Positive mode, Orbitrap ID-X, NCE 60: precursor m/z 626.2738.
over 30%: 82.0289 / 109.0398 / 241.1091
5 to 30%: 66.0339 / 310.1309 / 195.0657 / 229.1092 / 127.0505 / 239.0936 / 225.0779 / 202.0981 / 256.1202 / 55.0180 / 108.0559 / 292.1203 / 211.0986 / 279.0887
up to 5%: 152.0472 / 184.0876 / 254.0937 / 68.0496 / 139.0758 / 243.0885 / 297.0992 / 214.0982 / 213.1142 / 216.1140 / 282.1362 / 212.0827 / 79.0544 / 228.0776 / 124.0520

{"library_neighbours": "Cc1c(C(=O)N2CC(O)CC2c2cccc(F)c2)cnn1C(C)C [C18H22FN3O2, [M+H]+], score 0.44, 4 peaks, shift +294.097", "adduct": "[M+H]+", "candidate_formulas": "C33H35N7O6 (+2.6 ppm), C22H48N3O13PS (+3.2 ppm), C25H43N3O15 (-4.6 ppm); 279 CHNOPSFCl formulas within 5 ppm", "formula": "C33H35N7O6", "fragments": "310.1309 C16H16N5O2+; 241.1091 C13H13N4O+; 195.0657 C10H11O4+", "name": "CHMFL-BMX-078", "smiles": "C=CC(=O)Nc1cc(Nc2ncc(C(=O)Nc3cc(NC(=O)c4cc(OC)c(OC)c(OC)c4)ccc3C)c(NC)n2)ccc1C"}
